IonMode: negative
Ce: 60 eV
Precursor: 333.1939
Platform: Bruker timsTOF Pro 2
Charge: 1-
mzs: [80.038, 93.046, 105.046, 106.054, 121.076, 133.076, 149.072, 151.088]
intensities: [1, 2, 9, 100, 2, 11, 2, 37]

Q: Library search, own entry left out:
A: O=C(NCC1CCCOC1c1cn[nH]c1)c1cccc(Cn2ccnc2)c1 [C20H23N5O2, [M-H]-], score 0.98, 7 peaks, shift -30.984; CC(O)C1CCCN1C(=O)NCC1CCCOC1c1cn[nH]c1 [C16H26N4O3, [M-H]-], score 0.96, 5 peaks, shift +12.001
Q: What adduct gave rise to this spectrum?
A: [M-H]-
Q: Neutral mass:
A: 334.2005
Q: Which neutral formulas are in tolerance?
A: C17H26N4O3 (+2.1 ppm), C15H28F2N4S (+2.7 ppm), C17H26F4N2 (-6.1 ppm), C15H25F3N4O (+9.4 ppm); 20 CHNOPSFCl formulas within 10 ppm
Q: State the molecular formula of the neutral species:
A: C17H26N4O3
Q: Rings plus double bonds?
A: 7
Q: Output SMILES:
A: C1(CNC(=O)N2CCC3CCC(O)C32)CCCOC1c1cn[nH]c1
